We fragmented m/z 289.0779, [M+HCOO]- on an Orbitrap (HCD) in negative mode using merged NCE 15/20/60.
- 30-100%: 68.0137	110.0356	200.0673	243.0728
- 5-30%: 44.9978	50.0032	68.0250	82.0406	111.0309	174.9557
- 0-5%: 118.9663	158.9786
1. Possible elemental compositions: C10H19Cl2FO (0.0 ppm), C9H19ClFO2P (+0.7 ppm), C6H14F2N4O2S (-3.5 ppm), C8H12N4O5 (-4.4 ppm); 10 CHNOPSFCl formulas within 5 ppm
2. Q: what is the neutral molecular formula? C8H12N4O5
3. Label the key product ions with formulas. 243.0728 C8H11N4O5-; 200.0673 C7H10N3O4-; 110.0356 C4H4N3O-
4. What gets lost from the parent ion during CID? CH2O2 (formic acid from the adduct) to 243.0728
5. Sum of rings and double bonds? 5
6. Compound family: Organooxygen compounds / Carbohydrates and carbohydrate conjugates
7. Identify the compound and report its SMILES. Nc1ncn(C2OC(CO)C(O)C2O)c(=O)n1
8. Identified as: 5-azacytidine
9. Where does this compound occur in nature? Streptomyces sparsogenes
